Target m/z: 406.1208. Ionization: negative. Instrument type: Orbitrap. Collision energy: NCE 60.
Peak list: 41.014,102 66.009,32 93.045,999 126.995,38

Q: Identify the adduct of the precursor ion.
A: [M+Cl]-
Q: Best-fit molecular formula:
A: C19H22ClN5O
Q: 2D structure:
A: C(CCCCCN=C(NC#N)Nc1ccncc1)Oc1ccc(Cl)cc1
Q: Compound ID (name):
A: 1-[6-(4-chlorophenoxy)hexyl]-2-cyano-3-pyridin-4-ylguanidine
